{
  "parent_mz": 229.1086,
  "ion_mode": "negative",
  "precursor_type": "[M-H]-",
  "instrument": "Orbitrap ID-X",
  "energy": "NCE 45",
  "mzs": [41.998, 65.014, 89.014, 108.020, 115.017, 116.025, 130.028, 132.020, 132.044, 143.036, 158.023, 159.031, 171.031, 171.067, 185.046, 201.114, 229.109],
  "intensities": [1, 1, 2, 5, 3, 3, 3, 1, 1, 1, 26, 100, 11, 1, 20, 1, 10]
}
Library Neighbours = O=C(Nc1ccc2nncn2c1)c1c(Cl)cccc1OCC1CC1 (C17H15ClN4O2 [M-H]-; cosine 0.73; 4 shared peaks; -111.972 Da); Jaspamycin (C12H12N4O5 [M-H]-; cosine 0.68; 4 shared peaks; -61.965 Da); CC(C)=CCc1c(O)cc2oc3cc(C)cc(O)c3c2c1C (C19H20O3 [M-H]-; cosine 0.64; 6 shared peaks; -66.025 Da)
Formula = C12H14N4O
Fragments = 185.046 C9H5N4O-, 171.031 C8H3N4O-, 159.031 C7H3N4O-, 158.023 C7H2N4O-, 130.028 C6H2N4-
Smiles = C#Cc1cnc2[nH]c(=O)n(C(CC)CC)c2n1
Name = Tirasemtiv
